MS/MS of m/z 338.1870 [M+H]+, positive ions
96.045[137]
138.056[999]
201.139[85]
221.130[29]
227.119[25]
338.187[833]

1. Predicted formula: C20H23N3O2
2. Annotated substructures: amide; benzene ring; indole; piperidine
3. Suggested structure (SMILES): CCc1noc(C)c1C(=O)N1CCC(c2cc3ccccc3[nH]2)CC1
4. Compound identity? 2-[1-(3-ethyl-5-methyl-1,2-oxazole-4-carbonyl)piperidin-4-yl]-1H-indole
5. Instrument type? Bruker timsTOF Pro 2
6. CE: 20 eV
7. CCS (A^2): 179.2
